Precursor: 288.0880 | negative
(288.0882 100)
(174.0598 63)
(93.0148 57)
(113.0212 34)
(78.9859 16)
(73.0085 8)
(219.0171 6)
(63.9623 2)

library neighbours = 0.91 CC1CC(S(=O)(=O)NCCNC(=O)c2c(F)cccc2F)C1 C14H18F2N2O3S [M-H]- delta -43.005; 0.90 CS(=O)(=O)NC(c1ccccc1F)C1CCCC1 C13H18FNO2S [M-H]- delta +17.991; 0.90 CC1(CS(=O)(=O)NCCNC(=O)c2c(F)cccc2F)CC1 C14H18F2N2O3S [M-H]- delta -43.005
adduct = [M-H]-
neutral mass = 289.0948
formula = C13H17F2NO2S
fragments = 219.0171 C8H7F2NO2S-, 174.0598 C7H12NO2S-, 113.0212 C6H3F2-, 93.0148 C6H2F-, 78.9859 CH3O2S-, 73.0085 C6H-
rdbe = 5
groups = sulfonamide; benzene ring; aryl fluoride
smiles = CS(=O)(=O)NC(c1ccc(F)cc1F)C1CCCC1
instrument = Bruker timsTOF Pro 2
collision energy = 20/40/60 eV combined
ccs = 162.3
